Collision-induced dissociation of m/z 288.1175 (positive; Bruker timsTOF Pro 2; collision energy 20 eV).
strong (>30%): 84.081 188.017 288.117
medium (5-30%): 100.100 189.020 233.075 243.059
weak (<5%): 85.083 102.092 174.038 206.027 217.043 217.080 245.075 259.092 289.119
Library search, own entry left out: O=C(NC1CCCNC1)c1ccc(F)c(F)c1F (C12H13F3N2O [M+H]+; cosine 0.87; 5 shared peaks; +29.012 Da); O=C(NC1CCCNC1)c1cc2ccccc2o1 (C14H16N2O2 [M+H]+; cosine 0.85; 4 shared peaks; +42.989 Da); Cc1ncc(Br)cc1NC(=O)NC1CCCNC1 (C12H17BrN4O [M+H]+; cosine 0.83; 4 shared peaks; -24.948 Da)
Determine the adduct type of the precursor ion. [M+H]+
Mass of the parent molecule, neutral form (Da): 287.1092
Candidate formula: C15H17N3OS
Formula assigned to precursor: C15H18N3OS+
What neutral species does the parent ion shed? C2H7N (dimethylamine or ethylamine) to 243.059
Can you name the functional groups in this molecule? amide, tertiary amine, benzene ring, thiazole
Best-matching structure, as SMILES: CN(C)C1CN(C(=O)c2ncsc2-c2ccccc2)C1
